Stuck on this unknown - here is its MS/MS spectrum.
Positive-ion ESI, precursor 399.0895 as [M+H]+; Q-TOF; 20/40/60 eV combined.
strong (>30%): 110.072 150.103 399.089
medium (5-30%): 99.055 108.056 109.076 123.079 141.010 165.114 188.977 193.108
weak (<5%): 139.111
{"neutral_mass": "398.0816", "formula": "C16H19ClN4O4S", "smiles": "COc1ccc(Cl)c(S(=O)(=O)NC2CCCN(c3ccnn3C)C2=O)c1"}
